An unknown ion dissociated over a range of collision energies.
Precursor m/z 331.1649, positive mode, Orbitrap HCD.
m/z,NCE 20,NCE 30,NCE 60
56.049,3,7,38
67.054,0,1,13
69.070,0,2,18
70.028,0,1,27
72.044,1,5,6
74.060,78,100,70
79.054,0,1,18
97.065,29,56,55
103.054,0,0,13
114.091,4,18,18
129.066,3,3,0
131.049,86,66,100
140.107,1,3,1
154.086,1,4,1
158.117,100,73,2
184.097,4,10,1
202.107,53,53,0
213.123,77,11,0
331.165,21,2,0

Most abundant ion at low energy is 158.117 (C8H16NO2+); at high energy it is 131.049 (C9H7O+).
State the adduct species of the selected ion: [M+H]+. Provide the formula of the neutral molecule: C18H22N2O4. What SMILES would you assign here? c12ccccc1c(CNC(=O)N1CCOC3(CCCOC3)C1)co2.
